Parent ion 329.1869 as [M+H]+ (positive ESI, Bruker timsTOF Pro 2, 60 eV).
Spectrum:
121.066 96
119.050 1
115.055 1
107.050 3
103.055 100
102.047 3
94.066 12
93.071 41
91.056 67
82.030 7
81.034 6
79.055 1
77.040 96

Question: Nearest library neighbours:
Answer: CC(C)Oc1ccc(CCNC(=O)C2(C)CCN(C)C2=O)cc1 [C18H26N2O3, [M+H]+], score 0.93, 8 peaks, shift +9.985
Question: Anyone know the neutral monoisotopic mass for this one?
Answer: 328.1787
Question: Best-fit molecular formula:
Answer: C19H24N2O3
Question: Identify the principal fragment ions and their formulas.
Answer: 121.066 C8H9O+, 103.055 C8H7+, 77.040 C6H5+
Question: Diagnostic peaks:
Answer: 107.050 = hydroxybenzyl; 91.056 = benzyl/tropylium; 77.040 = phenyl
Question: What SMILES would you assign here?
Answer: Cc1cc(C2(C(=O)NCCc3ccc(OC(C)C)cc3)CC2)on1
